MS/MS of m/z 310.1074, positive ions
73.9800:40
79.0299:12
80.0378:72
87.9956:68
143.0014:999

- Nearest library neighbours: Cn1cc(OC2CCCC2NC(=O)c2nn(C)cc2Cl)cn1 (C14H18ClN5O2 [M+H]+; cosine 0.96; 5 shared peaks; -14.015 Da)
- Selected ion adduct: [M+H]+
- Candidate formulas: C9H17FN5O4P (-0.3 ppm), C13H16ClN5O2 (+2.8 ppm), C19H16FNS (+4.4 ppm), C11H17F6NS (+5.0 ppm); 46 CHNOPSFCl formulas within 10 ppm
- Provide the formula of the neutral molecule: C13H16ClN5O2
- Canonical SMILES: C1CC(NC(=O)c2nn(C)cc2Cl)C(Oc2cn[nH]c2)C1
- MS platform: Bruker timsTOF Pro 2
- Energy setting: 60 eV
- CCS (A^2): 169.9
